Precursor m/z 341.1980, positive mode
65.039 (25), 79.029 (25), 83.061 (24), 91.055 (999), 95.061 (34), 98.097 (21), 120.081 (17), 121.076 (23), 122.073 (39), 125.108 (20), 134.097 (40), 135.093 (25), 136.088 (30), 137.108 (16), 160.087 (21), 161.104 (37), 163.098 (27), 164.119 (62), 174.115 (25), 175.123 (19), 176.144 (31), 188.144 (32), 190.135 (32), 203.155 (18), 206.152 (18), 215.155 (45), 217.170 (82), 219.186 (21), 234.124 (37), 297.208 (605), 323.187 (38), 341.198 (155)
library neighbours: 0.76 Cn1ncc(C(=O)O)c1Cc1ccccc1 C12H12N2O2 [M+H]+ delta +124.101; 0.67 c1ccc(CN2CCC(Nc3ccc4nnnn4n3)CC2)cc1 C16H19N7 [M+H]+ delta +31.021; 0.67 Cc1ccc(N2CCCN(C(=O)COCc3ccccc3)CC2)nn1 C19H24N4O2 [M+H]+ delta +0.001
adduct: [M+H]+
neutral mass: 340.1899
formula: C19H24N4O2
fragments: 297.208 C18H25N4+, 217.170 C14H21N2+, 215.155 C14H19N2+, 164.119 C9H14N3+, 91.055 C7H7+
neutral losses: CO2 (carbon dioxide) to 297.208
smiles: C(c1ccccc1)N1CCN(c2ccc(C(=O)O)nn2)CC1CCC
instrument: Bruker timsTOF Pro 2
collision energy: stepped 20/40/60 eV
ccs: 184.3
